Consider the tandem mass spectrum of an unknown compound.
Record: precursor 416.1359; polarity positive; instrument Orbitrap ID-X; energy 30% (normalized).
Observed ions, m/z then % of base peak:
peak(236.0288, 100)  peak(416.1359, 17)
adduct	[M+H]+
formula	C20H19F2N5OS
smiles	Cc1nc(Nc2ccc(F)cn2)sc1C(=O)N1CCN(c2ccc(F)cc2)CC1
name	5-FLUORO-N-{5-[4-(4-FLUOROPHENYL)PIPERAZINE-1-CARBONYL]-4-METHYL-1,3-THIAZOL-2-YL}PYRIDIN-2-AMINE
